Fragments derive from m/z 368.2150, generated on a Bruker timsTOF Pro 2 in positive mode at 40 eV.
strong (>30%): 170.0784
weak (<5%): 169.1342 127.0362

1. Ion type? [M+H]+
2. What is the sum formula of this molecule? C19H27F2N3O2
3. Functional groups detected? amide, tertiary amine, benzene ring, morpholine, pyrrolidine, aryl fluoride
4. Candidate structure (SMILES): CC1CN(C(=O)C(c2c(F)cccc2F)N(C)C)CC1N1CCOCC1
